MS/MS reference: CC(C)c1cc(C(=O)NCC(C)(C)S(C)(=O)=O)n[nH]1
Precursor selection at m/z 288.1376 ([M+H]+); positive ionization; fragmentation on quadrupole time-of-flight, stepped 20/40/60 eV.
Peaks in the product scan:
94.054:4[C5H6N2+] 122.048:9[C6H6N2O+] 137.072:100[C7H9N2O+] 191.118:3[C11H15N2O+] 208.145:50[C11H18N3O+] 270.127:3[C12H20N3O2S+] 288.138:19[C12H22N3O3S+]
